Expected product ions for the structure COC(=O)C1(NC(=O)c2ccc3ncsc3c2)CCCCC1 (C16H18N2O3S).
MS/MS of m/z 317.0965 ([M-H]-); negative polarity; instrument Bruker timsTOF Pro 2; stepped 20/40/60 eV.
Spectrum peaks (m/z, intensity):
ProductMz: 134.0068; 159.0018; 241.0779; 257.0750; 285.0699; 317.0967
RelativeIntensity: 830; 53; 48; 450; 713; 1000
ann: C7H4NS-; C8H3N2S-; C14H13N2S-; C14H13N2OS-; C15H13N2O2S-; C16H17N2O3S-
Ion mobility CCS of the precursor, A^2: 177.2
